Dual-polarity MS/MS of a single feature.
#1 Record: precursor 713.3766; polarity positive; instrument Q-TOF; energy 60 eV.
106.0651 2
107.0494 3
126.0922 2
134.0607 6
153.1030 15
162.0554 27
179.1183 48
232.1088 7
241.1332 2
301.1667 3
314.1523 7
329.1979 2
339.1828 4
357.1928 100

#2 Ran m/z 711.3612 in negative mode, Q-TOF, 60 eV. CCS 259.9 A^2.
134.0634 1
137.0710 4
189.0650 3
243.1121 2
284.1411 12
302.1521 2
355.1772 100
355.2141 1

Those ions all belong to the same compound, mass 356.1847 from 713.3766 as [2M+H]+; 356.1842 from 711.3612 as [2M-H]-.
Which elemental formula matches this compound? C19H24N4O3. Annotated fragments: from the [2M-H]- precursor, 355.1772 C19H23N4O3-; 137.0710 C7H9N2O-. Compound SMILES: CCc1nnc(C2CCCN(C(=O)c3cc(C4CC4)[nH]c(=O)c3)C2C)o1.
